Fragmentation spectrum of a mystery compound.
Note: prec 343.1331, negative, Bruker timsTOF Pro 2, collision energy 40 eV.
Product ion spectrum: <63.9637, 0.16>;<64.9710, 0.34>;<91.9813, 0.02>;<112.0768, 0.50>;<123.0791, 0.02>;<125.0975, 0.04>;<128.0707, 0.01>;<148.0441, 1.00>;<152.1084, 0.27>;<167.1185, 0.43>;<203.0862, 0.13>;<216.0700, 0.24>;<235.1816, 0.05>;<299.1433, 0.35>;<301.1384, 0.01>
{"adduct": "[M-H]-", "neutral_mass": "344.1406", "precursor_ion": "C15H23N2O5S-", "fragments": "299.1433 C14H23N2O3S-; 148.0441 C5H10NO2S-; 112.0768 C6H10NO-", "neutral_losses": "CO2 (carbon dioxide) to 299.1433", "formula": "C15H24N2O5S", "rdbe": "5", "groups": "carboxylic acid, amide, sulfonamide, pyrrolidine", "smiles": "CC1CN(S(=O)(=O)C2CN(C(=O)C3CCCC3)C2)CC1C(=O)O", "name": "rac-(3R,4R)-1-[(1-cyclopentanecarbonylazetidin-3-yl)sulfonyl]-4-methylpyrrolidine-3-carboxylic acid"}
